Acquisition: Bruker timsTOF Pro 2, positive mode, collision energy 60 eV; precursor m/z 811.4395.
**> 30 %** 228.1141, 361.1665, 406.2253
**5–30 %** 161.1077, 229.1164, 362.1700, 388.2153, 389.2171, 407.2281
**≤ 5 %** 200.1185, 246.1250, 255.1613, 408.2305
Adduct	[2M+H]+
Formula	C23H27N5O2
Precursor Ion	C46H55N10O4+
Smiles	c1cc(C)c(NC(=O)c2cc(C)nc3c2nc2n3CCCCC2)cc1C(=O)NCC
